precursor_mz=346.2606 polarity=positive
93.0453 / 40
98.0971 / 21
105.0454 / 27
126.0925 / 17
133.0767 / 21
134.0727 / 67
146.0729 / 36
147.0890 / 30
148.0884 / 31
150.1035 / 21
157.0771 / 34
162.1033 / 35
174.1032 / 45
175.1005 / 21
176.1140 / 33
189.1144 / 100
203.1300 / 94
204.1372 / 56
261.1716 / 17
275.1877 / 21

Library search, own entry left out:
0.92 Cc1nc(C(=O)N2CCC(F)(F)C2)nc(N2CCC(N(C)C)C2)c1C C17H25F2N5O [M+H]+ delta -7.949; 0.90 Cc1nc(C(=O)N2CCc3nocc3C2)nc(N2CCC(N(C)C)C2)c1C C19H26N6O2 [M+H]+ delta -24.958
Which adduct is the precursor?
[M+H]+
So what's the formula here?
C19H31N5O
Suggested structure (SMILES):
Cc1nc(C(=O)N2CCC(C)CC2)nc(N2CCC(N(C)C)C2)c1C
MS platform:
Bruker timsTOF Pro 2
CE:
60 eV
Collision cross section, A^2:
186.8
